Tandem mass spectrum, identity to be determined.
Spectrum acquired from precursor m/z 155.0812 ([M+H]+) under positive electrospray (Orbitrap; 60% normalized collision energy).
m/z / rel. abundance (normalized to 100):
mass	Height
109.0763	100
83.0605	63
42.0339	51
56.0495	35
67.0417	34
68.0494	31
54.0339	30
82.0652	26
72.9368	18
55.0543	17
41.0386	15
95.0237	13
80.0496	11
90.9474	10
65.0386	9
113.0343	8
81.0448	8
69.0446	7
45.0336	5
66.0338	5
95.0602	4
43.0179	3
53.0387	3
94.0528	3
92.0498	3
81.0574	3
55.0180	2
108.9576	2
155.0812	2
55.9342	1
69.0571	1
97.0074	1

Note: [M+H]+ assumed; M = 155.0812 - 1.0073 = 154.0739 Da.
Nothing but C7H10N2O2 fits inside 5 ppm (-2.0 ppm off, RDBE 4).
Diagnostic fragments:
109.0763 C6H9N2+, loss of formic acid (or H2O + CO) (CH2O2)
95.0237 C4H3N2O+, loss of C3H8O
83.0605 C4H7N2+, loss of C3H4O2
80.0496 C5H6N+, loss of C2H5NO2
41.0386 C3H5+, loss of C4H6N2O2
Fragment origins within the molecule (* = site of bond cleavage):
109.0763 *C(C)n1cc(C)cn1
83.0605 *n1cc(C)cn1
These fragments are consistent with 2-(4-methyl-1H-pyrazol-1-yl)propanoic acid, C7H10N2O2 (Cc1cnn(C(C)C(=O)O)c1).
